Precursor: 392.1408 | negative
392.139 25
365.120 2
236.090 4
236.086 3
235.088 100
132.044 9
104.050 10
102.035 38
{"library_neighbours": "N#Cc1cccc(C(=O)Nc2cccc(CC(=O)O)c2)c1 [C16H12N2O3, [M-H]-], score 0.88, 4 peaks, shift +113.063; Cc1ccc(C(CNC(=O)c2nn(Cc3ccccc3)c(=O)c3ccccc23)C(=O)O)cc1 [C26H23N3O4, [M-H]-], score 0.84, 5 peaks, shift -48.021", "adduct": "[M-H]-", "formula": "C25H19N3O2", "fragments": "235.088 C15H11N2O-", "smiles": "O=C(NCC#Cc1ccccc1)c1nn(Cc2ccccc2)c(=O)c2ccccc12", "instrument": "Bruker timsTOF Pro 2", "collision_energy": "20 eV", "ccs": "209.5"}
